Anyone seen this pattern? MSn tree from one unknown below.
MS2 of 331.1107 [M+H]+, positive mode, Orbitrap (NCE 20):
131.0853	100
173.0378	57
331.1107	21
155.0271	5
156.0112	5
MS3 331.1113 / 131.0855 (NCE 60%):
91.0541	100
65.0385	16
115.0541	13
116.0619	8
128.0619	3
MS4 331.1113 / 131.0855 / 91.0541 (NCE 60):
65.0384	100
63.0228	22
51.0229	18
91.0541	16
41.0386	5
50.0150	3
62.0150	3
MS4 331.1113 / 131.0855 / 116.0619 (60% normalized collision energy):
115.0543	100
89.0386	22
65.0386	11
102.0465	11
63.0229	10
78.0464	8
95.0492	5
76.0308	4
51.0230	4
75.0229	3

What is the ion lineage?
C17H19N2O3S+, minus C7H8N2O3S gives C10H11+, minus C3H4 gives C7H7+
C17H19N2O3S+, minus C7H8N2O3S gives C10H11+, minus CH3 gives C9H8+
{"formula": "C17H18N2O3S", "smiles": "Cc1nc(CNC(=O)C2CCCc3ccccc32)sc1C(=O)O"}
